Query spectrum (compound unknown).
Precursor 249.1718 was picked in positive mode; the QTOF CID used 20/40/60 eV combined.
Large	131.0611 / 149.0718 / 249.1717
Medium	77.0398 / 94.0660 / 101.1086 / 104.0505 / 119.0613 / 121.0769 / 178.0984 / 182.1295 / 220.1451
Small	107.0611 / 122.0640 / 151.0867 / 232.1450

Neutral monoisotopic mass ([M+H]+): 249.1718 - 1.0073 = 248.1645 Da
Of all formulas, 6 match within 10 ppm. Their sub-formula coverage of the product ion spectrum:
C10H21FN4O2 -1.3 ppm, 9%
C13H20N4O +3.3 ppm, 99%
C11H25N2O2P -3.4 ppm, 3%
C12H25ClN2O -4.1 ppm, 3%
Record: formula C13H20N4O; mass accuracy +3.3 ppm; RDBE 6; chosen by fragment support.
Product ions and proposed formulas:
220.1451 C12H18N3O+, loss of CH3N
178.0984 C9H12N3O+, loss of C4H9N
149.0718 C8H9N2O+, loss of C5H12N2
131.0611 C8H7N2+, loss of C5H14N2O
121.0769 C7H9N2+, loss of C6H12N2O
119.0613 C7H7N2+, loss of C6H14N2O
104.0505 C7H6N+, loss of C6H15N3O
Parts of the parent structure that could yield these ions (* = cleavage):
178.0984 *N(C)C(=O)c1cncnc1C(C)C
149.0718 *C(=O)c1cncnc1C(C)C
121.0769 *c1cncnc1C(C)C
119.0613 *c1cncnc1C(C)C
The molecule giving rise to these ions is CC(C)c1ncncc1C(=O)N(C)C1CCNC1 (C13H20N4O).
Stereochemistry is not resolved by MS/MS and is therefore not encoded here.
